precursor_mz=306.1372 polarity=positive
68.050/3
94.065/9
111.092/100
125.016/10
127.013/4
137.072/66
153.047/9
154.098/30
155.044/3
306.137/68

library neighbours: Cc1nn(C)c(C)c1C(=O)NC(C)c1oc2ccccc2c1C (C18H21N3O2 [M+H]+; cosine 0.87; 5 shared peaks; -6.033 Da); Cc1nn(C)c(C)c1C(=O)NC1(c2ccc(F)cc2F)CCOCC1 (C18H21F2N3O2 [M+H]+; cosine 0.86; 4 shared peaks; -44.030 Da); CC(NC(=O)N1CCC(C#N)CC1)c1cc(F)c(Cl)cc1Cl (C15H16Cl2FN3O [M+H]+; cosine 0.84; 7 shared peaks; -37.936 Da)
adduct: [M+H]+
formula: C16H20ClN3O
fragments: 154.098 C7H12N3O+, 137.072 C7H9N2O+, 111.092 C6H11N2+
smiles: O=C(NC(C)Cc1ccccc1Cl)N1CCC(C#N)CC1
instrument: Bruker timsTOF Pro 2
collision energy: 20 eV
ccs: 169.9
